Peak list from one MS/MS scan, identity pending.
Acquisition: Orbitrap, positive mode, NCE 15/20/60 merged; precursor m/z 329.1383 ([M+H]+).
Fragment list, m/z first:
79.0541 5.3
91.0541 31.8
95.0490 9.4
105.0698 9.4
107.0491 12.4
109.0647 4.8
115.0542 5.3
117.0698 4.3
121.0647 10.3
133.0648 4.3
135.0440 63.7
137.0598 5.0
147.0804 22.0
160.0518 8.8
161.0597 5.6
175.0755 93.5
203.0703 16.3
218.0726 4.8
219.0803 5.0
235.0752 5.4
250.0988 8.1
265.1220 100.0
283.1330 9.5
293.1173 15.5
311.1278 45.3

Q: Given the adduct [M+H]+, what is the neutral mass? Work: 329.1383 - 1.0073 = 328.1310 Da.
Mass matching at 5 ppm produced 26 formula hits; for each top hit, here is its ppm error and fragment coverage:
C19H20O5 -0.2 ppm, 94%
C17H22F2O2S +0.5 ppm, 76%
C12H20N6O3S -2.2 ppm, 76%
C19H20O5 accounts for m/z 265.1220 as C18H17O2+, something the runner-up C17H22F2O2S cannot do.
On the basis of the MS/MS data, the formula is C19H20O5 (-0.2 ppm; 10 rings and double bonds).
Consistent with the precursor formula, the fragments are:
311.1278 C19H19O4+, loss of water (H2O)
265.1220 C18H17O2+, loss of CH4O3
203.0703 C12H11O3+, loss of C7H10O2
175.0755 C11H11O2+, loss of C8H10O3
147.0804 C10H11O+, loss of C9H10O4
135.0440 C8H7O2+, loss of C11H14O3; methylenedioxybenzyl or methoxybenzoyl
91.0541 C7H7+, loss of C12H14O5; benzyl/tropylium
Pretty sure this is COc1ccccc1C(=O)C(CCC(=O)O)c1ccccc1OC - formula checks out as C19H20O5.
What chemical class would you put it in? Stilbenes
